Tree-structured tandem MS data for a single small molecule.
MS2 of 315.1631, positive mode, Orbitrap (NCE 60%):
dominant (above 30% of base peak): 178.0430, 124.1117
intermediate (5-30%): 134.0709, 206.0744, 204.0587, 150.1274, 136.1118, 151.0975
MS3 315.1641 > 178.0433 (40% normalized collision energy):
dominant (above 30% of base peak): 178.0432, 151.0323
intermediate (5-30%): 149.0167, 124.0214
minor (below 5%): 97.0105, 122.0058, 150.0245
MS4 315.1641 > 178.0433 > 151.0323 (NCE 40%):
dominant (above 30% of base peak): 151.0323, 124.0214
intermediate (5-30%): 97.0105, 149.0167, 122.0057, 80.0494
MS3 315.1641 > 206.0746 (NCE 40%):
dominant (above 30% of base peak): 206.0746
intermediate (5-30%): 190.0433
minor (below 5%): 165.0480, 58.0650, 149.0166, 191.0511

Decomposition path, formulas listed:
C17H23N4S+ -(C9H15N)-> C8H8N3S+ -(CHN)-> C7H7N2S+
C17H23N4S+ -(C7H11N)-> C10H12N3S+
- Which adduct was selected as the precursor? [M+H]+
- Composition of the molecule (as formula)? C17H22N4S
- Structural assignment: Cc1csc2c(N3CC(N4CC5CCCC5C4)C3)ncnc12
